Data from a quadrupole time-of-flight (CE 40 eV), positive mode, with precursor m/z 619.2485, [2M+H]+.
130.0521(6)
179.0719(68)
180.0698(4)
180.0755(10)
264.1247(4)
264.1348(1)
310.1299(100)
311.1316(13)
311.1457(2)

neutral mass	309.1212
formula	C15H19NO6
fragments	310.1299 C15H20NO6+, 264.1247 C14H18NO4+, 179.0719 C10H11O3+
smiles	COc1cc(C)c(C(=O)N2CCOC(C(=O)O)C2)cc1OC
name	4-(4,5-dimethoxy-2-methylbenzoyl)morpholine-2-carboxylic acid
